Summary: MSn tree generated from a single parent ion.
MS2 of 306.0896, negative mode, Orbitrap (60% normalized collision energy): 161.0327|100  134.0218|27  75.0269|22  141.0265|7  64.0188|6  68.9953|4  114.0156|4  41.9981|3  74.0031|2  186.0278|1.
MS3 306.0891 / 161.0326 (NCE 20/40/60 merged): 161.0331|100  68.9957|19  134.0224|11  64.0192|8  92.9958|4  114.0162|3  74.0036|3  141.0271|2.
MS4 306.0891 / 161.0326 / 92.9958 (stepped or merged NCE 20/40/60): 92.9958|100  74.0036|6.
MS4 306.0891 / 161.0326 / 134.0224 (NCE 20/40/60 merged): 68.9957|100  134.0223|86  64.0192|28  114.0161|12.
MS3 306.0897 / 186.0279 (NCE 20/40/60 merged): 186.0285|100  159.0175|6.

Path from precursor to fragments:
C12H15F3N3OS-, minus C6H11NOS gives C6H4F3N2-, minus CHN gives C5H3F3N-
C12H15F3N3OS-, minus C5H12OS gives C7H3F3N3-
ADDUCT	[M-H]-
FORMULA	C12H16F3N3OS
SMILES	CC(C)SCCNC(=O)Nc1cc(C(F)(F)F)ccn1
